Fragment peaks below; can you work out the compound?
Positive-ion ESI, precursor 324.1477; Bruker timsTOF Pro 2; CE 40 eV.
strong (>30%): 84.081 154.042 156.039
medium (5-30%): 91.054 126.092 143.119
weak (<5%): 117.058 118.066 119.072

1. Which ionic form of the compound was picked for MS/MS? [M+H]+
2. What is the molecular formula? C16H22ClN3O2
3. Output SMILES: CC(=O)NC1CCCN(C(=O)CNc2cccc(C)c2Cl)C1
4. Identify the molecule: N-(1-{2-[(2-chloro-3-methylphenyl)amino]acetyl}piperidin-3-yl)acetamide
